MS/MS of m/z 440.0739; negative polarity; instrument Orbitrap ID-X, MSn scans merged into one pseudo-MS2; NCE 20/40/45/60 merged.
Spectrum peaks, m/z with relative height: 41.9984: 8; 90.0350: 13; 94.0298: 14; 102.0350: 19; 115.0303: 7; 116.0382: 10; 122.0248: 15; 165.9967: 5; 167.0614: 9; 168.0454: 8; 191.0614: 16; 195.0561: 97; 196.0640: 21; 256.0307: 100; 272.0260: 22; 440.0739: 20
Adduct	[M-H]-
Candidate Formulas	C13H15N9O7S (-0.8 ppm), C21H19N3O4S2 (-1.2 ppm), C12H18F2N7O5PS (+3.6 ppm), C10H22ClF2N7O4S2 (-4.4 ppm); 147 CHNOPSFCl formulas within 5 ppm
Formula	C21H19N3O4S2
Fragments	256.0307 C13H8N2O2S-; 191.0614 C13H7N2-; 116.0382 C7H4N2-; 102.0350 C7H4N-; 90.0350 C6H4N-
Smiles	Cc1ccc(C)c(NS(=O)(=O)c2ccc(NC3=NS(=O)(=O)c4ccccc43)cc2)c1
